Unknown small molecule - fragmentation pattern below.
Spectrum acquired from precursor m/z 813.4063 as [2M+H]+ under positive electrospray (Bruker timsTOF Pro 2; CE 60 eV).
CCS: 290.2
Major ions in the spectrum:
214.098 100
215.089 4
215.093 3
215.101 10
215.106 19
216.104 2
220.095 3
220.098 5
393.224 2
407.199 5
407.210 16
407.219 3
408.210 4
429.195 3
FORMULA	C23H26N4O3
SMILES	COc1cc2c(cc1OC)CN(C(=O)c1cnn(-c3ccccn3)c1C(C)C)CC2
NAME	6,7-dimethoxy-2-[5-(propan-2-yl)-1-(pyridin-2-yl)-1H-pyrazole-4-carbonyl]-1,2,3,4-tetrahydroisoquinoline
